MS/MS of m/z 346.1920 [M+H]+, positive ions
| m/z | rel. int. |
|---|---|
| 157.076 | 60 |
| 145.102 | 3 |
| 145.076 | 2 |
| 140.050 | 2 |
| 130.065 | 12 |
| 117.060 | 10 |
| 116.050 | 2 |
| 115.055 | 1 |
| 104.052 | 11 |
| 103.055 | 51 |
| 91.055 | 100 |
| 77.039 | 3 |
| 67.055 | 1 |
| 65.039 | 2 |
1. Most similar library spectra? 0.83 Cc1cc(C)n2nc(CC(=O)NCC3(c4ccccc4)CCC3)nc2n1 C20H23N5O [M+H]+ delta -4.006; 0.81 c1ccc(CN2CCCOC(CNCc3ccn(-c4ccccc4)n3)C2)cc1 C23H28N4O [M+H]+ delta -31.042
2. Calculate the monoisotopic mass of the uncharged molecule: 345.1841
3. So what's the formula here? C22H23N3O
4. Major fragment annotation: 157.076 C10H9N2+, 103.055 C8H7+, 91.055 C7H7+
5. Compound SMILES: c1ccccc1-c1cnc(CNC(=O)C2CCCC2c2ccccc2)[nH]1
6. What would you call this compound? 2-phenyl-N-[(5-phenyl-1H-imidazol-2-yl)methyl]cyclopentane-1-carboxamide
7. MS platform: Bruker timsTOF Pro 2
8. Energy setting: 60 eV
9. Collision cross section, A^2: 186.8
